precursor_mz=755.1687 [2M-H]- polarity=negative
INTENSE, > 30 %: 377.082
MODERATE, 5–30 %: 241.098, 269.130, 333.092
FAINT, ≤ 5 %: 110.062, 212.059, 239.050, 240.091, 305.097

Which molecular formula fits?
C17H18N2O6S
Double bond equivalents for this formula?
10
Which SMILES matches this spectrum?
C(NC(=O)c1ccc(N2CCCS2(=O)=O)cc1)c1cc(C(=O)O)c(C)o1
Instrument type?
Bruker timsTOF Pro 2
Collision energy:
20/40/60 eV combined
Collision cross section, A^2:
268.7
